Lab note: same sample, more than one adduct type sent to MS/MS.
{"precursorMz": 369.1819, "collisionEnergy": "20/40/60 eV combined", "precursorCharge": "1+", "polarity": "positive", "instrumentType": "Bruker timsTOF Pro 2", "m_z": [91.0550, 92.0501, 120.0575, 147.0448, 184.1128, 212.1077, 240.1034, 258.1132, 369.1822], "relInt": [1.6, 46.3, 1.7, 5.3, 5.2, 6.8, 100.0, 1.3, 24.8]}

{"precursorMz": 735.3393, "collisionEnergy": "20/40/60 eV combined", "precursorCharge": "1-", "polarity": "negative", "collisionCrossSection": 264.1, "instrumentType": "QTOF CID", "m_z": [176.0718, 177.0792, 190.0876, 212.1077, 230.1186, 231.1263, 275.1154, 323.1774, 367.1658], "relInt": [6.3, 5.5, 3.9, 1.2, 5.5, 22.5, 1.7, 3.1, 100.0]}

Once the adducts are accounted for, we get 368.1746 from 369.1819 as [M+H]+; 368.1733 from 735.3393 as [2M-H]-.
FORMULA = C21H24N2O4
FRAGMENTS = from the [M+H]+ precursor, 240.1034 C15H14NO2+; 212.1077 C14H14NO+; 184.1128 C13H14N+; 147.0448 C9H7O2+; 92.0501 C6H6N+
SMILES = Cc1cc(C(=O)N2CCCC(C(=O)O)C2)cc(C)c1OCc1cccnc1
